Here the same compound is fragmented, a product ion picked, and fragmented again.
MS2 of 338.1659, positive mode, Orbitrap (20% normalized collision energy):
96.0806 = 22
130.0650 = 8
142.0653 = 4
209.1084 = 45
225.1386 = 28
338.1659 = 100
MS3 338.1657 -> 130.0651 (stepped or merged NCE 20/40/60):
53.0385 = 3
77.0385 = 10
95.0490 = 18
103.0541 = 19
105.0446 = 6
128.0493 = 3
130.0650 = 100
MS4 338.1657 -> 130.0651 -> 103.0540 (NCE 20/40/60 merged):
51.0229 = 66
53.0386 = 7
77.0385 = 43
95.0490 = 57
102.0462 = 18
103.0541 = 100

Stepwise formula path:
C20H21FN3O+ -(C11H13FN2O)-> C9H8N+ -(CHN)-> C8H7+
ADDUCT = [M+H]+
FORMULA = C20H20FN3O
SMILES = Fc1ccc(OCC2CCN(Cc3ccnc4ccccc34)C2)nc1
